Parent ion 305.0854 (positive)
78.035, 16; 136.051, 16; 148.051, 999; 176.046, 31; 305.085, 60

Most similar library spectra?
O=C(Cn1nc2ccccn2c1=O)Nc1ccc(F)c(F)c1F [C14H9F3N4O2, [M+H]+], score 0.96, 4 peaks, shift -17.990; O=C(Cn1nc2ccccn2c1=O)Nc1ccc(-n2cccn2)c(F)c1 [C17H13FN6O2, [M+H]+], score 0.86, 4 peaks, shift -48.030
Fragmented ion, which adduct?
[M+H]+
Candidate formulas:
C11H11F3N4O3 (-0.7 ppm), C14H10F2N4O2 (+3.1 ppm), C9H19ClFN2O4P (+8.6 ppm); 59 CHNOPSFCl formulas within 10 ppm
Which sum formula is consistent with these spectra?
C14H10F2N4O2
Exercise: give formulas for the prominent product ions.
176.046 C8H6N3O2+
Which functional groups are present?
amide; benzene ring; pyridine; aryl fluoride
Best-matching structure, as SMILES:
O=C(Cn1nc2ccccn2c1=O)Nc1cc(F)ccc1F
Instrument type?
Bruker timsTOF Pro 2
Which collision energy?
20 eV
Collision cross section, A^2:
166.4
